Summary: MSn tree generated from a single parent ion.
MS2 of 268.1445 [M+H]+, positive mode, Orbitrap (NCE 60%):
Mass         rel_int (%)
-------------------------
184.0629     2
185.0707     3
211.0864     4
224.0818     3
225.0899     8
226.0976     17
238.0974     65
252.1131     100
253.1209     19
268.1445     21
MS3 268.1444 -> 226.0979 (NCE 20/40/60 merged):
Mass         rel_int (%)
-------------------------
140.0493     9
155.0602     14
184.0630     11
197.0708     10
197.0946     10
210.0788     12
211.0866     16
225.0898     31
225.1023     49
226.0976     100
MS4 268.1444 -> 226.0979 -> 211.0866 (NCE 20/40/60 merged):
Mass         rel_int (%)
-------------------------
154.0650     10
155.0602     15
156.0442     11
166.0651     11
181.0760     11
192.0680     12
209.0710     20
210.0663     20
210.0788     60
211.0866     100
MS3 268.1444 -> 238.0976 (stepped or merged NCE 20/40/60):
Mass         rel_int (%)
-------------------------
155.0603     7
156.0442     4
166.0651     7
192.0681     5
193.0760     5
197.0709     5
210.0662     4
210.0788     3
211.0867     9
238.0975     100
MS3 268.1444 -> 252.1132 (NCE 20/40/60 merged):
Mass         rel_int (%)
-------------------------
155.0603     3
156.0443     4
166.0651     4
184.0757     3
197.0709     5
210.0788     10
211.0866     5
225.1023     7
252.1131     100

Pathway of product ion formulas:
C16H18N3O+ -(C3H6)-> C13H12N3O+ -(HN)-> C13H11N2O+
C16H18N3O+ -(C2H6)-> C14H12N3O+
C16H18N3O+ -(CH4)-> C15H14N3O+
formula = C16H17N3O
smiles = c1ccc2c(-c3cncn3C)cc(C(C)C)nc2c1O
